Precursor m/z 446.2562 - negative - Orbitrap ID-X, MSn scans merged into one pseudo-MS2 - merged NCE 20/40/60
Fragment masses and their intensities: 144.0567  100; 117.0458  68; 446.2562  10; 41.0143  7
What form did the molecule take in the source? [M-H]-
Formulas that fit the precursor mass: C26H33N5O2 (+0.1 ppm), C19H38F4N3O2P (-0.7 ppm), C23H37ClF3N3 (+1.5 ppm), C20H35F2N5O4 (-5.0 ppm); 38 CHNOPSFCl formulas within 5 ppm
Which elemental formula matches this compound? C26H33N5O2
Any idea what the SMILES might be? CCOC(=O)c1nc(NCCCN2CCN(c3cc(C)ccc3C)CC2)c2ccccc2n1
